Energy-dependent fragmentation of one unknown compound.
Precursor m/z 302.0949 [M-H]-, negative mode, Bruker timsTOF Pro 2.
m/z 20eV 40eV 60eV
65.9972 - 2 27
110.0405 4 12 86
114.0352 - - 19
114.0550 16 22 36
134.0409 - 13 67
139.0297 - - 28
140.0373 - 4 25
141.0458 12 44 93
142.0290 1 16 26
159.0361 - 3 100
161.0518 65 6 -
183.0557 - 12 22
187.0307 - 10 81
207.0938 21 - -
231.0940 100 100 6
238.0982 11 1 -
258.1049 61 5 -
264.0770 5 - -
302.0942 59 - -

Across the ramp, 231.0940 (C13H12FN2O-) is the base peak at the low end and 159.0361 (C9H4FN2-) at the high end.
{"formula": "C15H14FN3O3", "smiles": "O=C(O)C1CCCN1C(=O)c1cnn(-c2ccccc2F)c1"}
